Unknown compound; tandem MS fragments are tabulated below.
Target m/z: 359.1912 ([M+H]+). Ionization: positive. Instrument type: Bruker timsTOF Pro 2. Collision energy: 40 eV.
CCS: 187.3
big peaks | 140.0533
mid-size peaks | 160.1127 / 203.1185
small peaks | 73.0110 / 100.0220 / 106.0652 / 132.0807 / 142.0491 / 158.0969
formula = C19H26N4OS
smiles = Cc1csc(C(C)(C)NC(=O)NC2CCN(c3ccccc3)CC2)n1
